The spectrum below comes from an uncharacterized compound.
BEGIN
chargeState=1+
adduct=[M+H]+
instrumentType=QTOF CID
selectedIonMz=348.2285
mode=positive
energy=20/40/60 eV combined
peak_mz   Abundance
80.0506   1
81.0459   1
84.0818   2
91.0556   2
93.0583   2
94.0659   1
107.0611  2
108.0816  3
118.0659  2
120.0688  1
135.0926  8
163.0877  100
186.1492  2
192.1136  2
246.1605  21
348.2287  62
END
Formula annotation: C19H29N3O3. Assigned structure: O=C(c1n[nH]c2c1CCCCC2)N1CCC(OCC2CCOC2)CC1.
